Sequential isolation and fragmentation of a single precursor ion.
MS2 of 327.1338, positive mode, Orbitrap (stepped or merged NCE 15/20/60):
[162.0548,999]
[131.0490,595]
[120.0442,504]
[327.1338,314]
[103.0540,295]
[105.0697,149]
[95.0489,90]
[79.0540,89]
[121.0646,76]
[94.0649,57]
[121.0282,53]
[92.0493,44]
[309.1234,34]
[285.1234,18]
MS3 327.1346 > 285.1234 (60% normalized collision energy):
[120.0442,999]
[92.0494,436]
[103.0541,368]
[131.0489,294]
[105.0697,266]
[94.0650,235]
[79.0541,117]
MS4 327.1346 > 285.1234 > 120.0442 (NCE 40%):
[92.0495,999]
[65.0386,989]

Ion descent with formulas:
C18H19N2O4+ -(C2H2O)-> C16H17N2O3+ -(C9H11NO2)-> C7H6NO+
1. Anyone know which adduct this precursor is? [M+H]+
2. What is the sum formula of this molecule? C18H18N2O4
3. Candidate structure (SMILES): N(CCc1ccc(C(=O)O)cc1)C(=O)c1ccc(NC(C)=O)cc1
